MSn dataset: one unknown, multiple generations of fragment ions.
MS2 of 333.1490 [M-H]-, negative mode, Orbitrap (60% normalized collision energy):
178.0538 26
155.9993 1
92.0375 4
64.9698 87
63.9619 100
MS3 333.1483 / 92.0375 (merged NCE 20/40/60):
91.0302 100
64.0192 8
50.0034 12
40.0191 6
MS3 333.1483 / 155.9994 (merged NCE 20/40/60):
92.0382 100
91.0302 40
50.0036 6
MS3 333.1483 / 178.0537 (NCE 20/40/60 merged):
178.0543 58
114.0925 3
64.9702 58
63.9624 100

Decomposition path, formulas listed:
C14H25N2O5S-, minus C9H21O3 gives C5H4N2O2S-
C14H25N2O5S-, minus C8H13NO2 gives C6H12NO3S-
Question: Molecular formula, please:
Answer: C14H26N2O5S
Question: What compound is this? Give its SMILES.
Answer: CC1(C)CCN(S(=O)(=O)N2CCOC(C)(C)C2)C(C(=O)O)C1
